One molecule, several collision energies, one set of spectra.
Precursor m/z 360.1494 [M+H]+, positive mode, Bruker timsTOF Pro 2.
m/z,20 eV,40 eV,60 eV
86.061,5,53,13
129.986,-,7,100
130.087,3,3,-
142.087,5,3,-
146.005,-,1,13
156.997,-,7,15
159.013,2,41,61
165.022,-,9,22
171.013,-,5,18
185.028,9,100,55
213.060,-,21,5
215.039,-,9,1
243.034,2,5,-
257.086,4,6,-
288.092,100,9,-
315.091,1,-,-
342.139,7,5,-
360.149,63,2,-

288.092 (C12H16ClFN3O2+) dominates at low energy and 129.986 (C5H2ClFN+) at high energy.
FRAGMENTS	288.092 C12H16ClFN3O2+; 213.060 C10H11ClFN2+; 185.028 C8H7ClFN2+; 171.013 C7H5ClFN2+; 159.013 C6H5ClFN2+; 156.997 C6H3ClFN2+; 129.986 C5H2ClFN+; 86.061 C4H8NO+
FORMULA	C16H23ClFN3O3
SMILES	CN(C)C(=O)COCC1CN(c2ncc(Cl)cc2F)CC(C)(C)O1
